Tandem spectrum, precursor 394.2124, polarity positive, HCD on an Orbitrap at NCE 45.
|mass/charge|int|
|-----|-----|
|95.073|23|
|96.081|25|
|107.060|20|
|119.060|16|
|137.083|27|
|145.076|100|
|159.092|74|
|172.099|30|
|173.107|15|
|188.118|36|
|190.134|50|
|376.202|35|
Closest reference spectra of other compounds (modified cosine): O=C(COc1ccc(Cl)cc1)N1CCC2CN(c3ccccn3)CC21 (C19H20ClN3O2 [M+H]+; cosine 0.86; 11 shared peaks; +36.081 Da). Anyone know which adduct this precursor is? [M+H]+. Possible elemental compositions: C23H27N3O3 (-0.3 ppm), C23H30ClF2N (+4.2 ppm), C20H34ClF2NS (-4.4 ppm), C13H28FN9O2S (-5.0 ppm); 32 CHNOPSFCl formulas within 5 ppm. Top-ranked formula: C23H27N3O3. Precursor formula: C23H28N3O3+. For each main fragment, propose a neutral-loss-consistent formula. 376.202 C23H26N3O2+; 190.134 C11H16N3+; 188.118 C11H14N3+; 172.099 C11H12N2+; 159.092 C10H11N2+; 145.076 C9H9N2+; 137.083 C8H11NO+; 96.081 C6H10N+. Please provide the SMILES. CC1(C)Cc2cccc(OCC(=O)N3CCC4CN(c5ccccn5)CC43)c2O1.
